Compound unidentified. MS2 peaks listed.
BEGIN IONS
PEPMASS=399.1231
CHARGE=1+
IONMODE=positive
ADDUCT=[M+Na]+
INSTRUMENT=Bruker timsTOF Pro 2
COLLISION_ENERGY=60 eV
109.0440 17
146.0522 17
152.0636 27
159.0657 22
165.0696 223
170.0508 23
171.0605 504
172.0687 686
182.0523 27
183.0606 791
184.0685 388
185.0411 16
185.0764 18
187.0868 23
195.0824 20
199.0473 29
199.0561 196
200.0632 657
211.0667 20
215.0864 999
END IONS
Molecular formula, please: C21H17FN4O2
Canonical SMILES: COc1ccc(C(NC(=O)c2cn3cccnc3n2)c2ccc(F)cc2)cc1
Can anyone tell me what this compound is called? N-[(4-fluorophenyl)(4-methoxyphenyl)methyl]imidazo[1,2-a]pyrimidine-2-carboxamide
